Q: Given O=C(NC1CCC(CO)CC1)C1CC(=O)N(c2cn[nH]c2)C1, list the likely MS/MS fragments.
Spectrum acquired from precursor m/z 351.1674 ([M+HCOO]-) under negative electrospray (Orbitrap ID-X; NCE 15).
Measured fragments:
abundant (over 30%): m/z 44.9977; 305.1621 [C15H21N4O3-]
less abundant (5 to 30%): m/z 94.0406 [C4H4N3-]
low abundance (up to 5%): m/z 210.1134 [C11H16NO3-]; 351.1684
